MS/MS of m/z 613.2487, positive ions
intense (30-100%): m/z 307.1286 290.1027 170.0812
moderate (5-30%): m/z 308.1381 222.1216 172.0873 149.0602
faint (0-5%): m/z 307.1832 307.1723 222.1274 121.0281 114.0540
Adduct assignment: [2M+H]+
Best-fit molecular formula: C15H18N2O5
Looking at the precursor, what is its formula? C30H37N4O10+
Main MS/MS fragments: 307.1286 C15H19N2O5+, 290.1027 C15H16NO5+, 170.0812 C8H12NO3+
Annotation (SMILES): NC(=O)c1ccc(OCCC(=O)N2CCCC2C(=O)O)cc1
Instrument: Bruker timsTOF Pro 2
Collision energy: stepped 20/40/60 eV
Collision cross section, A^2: 230.6
